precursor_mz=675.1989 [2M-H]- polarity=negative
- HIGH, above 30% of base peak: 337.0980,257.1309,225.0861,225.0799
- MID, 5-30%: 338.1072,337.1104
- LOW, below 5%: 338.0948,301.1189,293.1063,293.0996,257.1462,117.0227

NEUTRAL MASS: 338.1033
FORMULA: C16H19ClN2O4
SMILES: C1(C(=O)Nc2cc(C(=O)N(C)C(C)C)ccc2Cl)CC1C(=O)O
NAME: rac-(1R,2R)-2-({2-chloro-5-[methyl(propan-2-yl)carbamoyl]phenyl}carbamoyl)cyclopropane-1-carboxylic acid
INSTRUMENT: Bruker timsTOF Pro 2
COLLISION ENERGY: 60 eV
CCS: 246.8
